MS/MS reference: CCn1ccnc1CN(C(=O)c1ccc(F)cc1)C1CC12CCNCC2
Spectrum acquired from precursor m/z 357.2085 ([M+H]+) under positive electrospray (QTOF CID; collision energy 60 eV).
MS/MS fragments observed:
123.025:99 109.076:100 95.029:71 81.045:77 75.023:10 74.015:4
Collision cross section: 184.2
